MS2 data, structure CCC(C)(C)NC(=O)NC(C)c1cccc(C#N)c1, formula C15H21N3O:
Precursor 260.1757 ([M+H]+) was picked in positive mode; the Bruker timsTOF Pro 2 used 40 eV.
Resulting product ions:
<MZ>130.065 103.054 77.039</MZ>
<height>100 42 5</height>
